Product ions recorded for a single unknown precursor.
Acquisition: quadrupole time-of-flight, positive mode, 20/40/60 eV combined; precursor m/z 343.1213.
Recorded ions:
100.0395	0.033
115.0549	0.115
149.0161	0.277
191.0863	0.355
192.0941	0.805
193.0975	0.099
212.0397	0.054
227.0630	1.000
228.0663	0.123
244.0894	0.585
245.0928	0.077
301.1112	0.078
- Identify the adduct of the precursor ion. [M+H]+
- Enter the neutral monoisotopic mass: 342.1135
- What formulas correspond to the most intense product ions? 244.0894 C15H15ClN+, 227.0630 C15H12Cl+, 192.0941 C15H12+
- If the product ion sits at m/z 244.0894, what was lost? C4H5NO2
- Formula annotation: C19H19ClN2O2
- Chemical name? N-[2-(7-chloro-3-phenyl-1,2,3,4-tetrahydroisoquinolin-2-yl)-2-oxoethyl]acetamide
- Assigned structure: CC(=O)NCC(=O)N1Cc2cc(Cl)ccc2CC1c1ccccc1
